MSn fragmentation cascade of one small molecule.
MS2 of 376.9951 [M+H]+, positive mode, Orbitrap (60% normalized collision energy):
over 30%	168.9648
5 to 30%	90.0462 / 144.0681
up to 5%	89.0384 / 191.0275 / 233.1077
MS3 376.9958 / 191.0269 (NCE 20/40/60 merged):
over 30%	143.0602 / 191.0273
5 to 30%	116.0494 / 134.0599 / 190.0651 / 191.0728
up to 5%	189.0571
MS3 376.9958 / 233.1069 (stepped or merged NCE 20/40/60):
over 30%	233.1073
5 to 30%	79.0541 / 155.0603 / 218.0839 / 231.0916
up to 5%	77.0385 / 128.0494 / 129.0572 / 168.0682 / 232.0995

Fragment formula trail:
C16H14BrN2O2S+, minus C7H7BrO gives C9H7N2OS+
Q: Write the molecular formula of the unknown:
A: C16H13BrN2O2S
Q: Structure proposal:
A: O=S(=O)(Cc1ccc(Br)cc1)Nc1cccc2cccnc12
